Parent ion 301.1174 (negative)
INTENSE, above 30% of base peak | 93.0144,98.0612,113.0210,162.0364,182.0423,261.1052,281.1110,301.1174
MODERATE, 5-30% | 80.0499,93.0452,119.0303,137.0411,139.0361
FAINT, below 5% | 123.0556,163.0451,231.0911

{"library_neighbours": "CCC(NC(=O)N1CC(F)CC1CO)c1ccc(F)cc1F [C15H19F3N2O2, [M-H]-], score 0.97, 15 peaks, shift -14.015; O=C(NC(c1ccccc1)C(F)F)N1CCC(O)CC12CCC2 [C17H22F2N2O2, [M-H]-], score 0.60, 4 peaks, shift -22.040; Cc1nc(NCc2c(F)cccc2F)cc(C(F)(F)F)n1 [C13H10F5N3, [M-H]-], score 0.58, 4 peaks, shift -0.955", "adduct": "[M-H]-", "formula": "C14H17F3N2O2", "fragments": "281.1110 C14H15F2N2O2-, 261.1052 C14H14FN2O2-, 182.0423 C9H6F2NO-, 162.0364 C9H5FNO-, 113.0210 C6H3F2-, 98.0612 C5H8NO-, 93.0144 C6H2F-, 80.0499 C5H6N-", "smiles": "CC(NC(=O)N1CC(F)CC1CO)c1ccc(F)cc1F", "instrument": "Bruker timsTOF Pro 2", "collision_energy": "stepped 20/40/60 eV", "ccs": "166.5"}
